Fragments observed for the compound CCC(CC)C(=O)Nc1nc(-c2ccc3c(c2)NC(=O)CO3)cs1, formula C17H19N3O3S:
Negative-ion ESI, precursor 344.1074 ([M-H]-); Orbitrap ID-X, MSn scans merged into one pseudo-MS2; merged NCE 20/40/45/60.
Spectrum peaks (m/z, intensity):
medium (5 to 30%) | 68.002,219.023 [C10H7N2O2S-],246.034 [C11H8N3O2S-],245.026,177.013,203.016 [C9H5N3OS-],40.007,170.036,301.102 [C16H17N2O2S-],95.025,145.041
large (over 30%) | 139.088,302.097 [C15H16N3O2S-],204.023 [C9H6N3OS-],344.107 [C17H18N3O3S-],171.044
